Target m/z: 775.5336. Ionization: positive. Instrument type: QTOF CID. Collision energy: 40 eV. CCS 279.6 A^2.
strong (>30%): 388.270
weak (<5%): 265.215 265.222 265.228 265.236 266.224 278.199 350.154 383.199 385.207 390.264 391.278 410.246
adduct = [2M+H]+
formula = C21H33N5O2
smiles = Cc1n[nH]c(CC(=O)N2CCCC(C3CCN(C(=O)C4CCCCC4)C3)C2)n1
